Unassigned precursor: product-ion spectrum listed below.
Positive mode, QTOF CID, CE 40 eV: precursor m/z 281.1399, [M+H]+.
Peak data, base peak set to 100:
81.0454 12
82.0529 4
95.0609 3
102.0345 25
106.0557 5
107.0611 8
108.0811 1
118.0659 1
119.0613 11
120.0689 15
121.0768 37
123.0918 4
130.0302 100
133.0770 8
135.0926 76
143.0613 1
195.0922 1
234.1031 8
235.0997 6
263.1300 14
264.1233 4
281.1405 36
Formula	C16H16N4O
Smiles	n12ccnc1CC(CNC(=O)c1cccc(C#N)c1)CC2
Name	3-cyano-N-({5H,6H,7H,8H-imidazo[1,2-a]pyridin-7-yl}methyl)benzamide
